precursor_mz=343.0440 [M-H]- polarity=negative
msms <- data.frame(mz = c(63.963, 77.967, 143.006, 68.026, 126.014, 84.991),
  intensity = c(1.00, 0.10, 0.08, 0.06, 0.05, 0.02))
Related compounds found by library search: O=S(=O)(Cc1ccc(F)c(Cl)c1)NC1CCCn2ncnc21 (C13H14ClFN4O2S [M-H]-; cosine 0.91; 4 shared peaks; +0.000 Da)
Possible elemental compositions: C13H14ClFN4O2S (+0.8 ppm), C8H15Cl2FN8S (+3.3 ppm), C9H7F3N10S (-4.4 ppm), C15H12ClF3N2O2 (-7.7 ppm); 128 CHNOPSFCl formulas within 10 ppm
Empirical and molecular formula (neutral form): C13H14ClFN4O2S
Peak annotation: 143.006 C7H5ClF-; 77.967 NO2S-; 68.026 C2H2N3-; 63.963 O2S-
Which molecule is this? 1-(5-chloro-2-fluorophenyl)-N-{5H,6H,7H,8H-[1,2,4]triazolo[1,5-a]pyridin-8-yl}methanesulfonamide
Identify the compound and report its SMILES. O=S(=O)(Cc1cc(Cl)ccc1F)NC1CCCn2ncnc21
Which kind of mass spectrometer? Bruker timsTOF Pro 2
Which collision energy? 60 eV
Collision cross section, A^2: 172.3
